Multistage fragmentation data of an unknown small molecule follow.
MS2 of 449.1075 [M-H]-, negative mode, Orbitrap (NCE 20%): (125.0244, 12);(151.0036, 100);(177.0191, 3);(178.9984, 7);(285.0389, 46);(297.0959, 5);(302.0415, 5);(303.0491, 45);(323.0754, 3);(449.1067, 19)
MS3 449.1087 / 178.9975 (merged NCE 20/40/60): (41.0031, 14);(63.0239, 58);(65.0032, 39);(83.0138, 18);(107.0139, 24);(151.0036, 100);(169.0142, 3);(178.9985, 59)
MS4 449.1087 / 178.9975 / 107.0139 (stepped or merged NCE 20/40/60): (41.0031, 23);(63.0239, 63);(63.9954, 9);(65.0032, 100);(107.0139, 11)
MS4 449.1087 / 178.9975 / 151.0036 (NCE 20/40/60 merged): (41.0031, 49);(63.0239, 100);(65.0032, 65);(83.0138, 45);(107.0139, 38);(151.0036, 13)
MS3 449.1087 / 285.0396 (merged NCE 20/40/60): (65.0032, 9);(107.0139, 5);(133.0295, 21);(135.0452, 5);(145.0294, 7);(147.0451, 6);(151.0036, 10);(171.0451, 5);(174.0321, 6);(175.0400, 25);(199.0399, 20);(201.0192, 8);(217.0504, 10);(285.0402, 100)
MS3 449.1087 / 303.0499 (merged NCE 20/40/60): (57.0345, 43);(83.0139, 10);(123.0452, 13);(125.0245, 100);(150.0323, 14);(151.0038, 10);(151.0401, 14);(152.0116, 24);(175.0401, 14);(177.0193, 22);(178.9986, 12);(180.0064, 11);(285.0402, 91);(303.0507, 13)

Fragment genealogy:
C21H21O11-, minus C13H18O6 gives C8H3O5-, minus C2O3 gives C6H3O2-
C21H21O11-, minus C13H18O6 gives C8H3O5-, minus CO gives C7H3O4-
C21H21O11-, minus C6H12O5 gives C15H9O6-
C21H21O11-, minus C6H10O4 gives C15H11O7-
{"formula": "C21H22O11", "np_class": "Shikimates and Phenylpropanoids; Flavonoids; Dihydroflavonols", "smiles": "O1c2cc(O)cc(O)c2C(=O)C(OC2OC(C)C(O)C(O)C2O)C1c1ccc(O)c(O)c1", "name": "Astilbin", "reported_from": "Smilax glabra, Vitis vinifera, Hypericum perforatum, Engelhardia roxburghiana and others"}
